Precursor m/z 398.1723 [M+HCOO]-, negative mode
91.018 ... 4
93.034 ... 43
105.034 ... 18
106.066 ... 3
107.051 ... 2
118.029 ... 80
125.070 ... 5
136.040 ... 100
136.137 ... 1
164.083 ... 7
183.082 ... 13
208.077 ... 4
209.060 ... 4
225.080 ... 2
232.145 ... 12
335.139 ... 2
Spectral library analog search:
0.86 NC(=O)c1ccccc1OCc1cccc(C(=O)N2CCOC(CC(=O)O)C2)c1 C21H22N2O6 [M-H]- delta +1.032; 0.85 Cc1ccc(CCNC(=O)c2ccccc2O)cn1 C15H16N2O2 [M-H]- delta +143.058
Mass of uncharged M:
353.1739
Determine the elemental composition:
C20H23N3O3
Which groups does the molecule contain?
amide; primary amine; benzene ring; pyrrolidine
In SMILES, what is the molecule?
C(=O)(c1cccc(COc2ccccc2C(N)=O)c1)N1CCCC1CN
MS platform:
Bruker timsTOF Pro 2
Collision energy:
60 eV
CCS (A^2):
197.1
